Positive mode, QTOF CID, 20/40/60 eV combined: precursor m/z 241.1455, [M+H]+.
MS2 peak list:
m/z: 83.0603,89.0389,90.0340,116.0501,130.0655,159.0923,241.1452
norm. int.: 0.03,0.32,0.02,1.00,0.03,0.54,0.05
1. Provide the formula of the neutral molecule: C14H16N4
2. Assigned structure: Cc1cnn(CCNCc2ccc(C#N)cc2)c1
